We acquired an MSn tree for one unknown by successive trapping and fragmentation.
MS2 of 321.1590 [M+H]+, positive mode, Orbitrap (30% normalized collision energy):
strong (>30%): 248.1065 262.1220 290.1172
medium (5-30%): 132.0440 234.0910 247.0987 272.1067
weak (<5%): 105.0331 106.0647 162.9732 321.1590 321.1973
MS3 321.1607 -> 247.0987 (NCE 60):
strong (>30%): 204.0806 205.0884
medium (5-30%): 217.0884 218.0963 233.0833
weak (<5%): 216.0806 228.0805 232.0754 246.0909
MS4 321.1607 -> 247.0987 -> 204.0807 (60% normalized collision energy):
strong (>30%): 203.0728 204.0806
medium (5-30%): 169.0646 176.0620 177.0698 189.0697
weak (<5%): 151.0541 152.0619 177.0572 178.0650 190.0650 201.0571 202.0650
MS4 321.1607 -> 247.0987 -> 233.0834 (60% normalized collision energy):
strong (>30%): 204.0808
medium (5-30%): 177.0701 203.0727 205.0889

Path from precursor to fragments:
C20H21N2O2+ -(C3H8NO)-> C17H13NO+ -(C2H3O)-> C15H10N+
C20H21N2O2+ -(C3H8NO)-> C17H13NO+ -(CH2)-> C16H11NO+
What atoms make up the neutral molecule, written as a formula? C20H20N2O2. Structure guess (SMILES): COc1cccc(-c2[nH]c3ccccc3c2C2CCC(=O)N2C)c1.
